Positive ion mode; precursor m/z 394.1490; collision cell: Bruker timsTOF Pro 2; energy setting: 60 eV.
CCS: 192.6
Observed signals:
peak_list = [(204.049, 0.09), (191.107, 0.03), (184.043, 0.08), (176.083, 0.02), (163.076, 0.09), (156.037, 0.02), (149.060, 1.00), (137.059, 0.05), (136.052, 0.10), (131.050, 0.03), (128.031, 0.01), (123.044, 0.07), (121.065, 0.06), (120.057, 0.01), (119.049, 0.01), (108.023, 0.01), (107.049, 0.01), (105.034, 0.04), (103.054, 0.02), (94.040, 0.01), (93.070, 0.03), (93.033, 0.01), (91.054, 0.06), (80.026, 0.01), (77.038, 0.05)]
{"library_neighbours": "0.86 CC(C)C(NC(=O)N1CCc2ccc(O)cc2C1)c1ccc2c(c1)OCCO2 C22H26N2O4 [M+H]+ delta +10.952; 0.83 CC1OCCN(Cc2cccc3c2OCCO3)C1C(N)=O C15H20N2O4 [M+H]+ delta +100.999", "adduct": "[M+H]+", "candidate_formulas": "C18H18F3N5O2 (+1.2 ppm), C10H25FN5O8P (-1.9 ppm), C21H17F2N5O (+4.1 ppm), C16H28Cl2F3NO2 (-8.1 ppm), C16H26F2N3O2PS (-8.7 ppm); 117 CHNOPSFCl formulas within 10 ppm", "formula": "C18H18F3N5O2", "groups": "benzene ring; trifluoromethyl", "smiles": "CC(C)C(Nc1ccc2nnc(C(F)(F)F)n2n1)c1ccc2c(c1)OCCO2"}
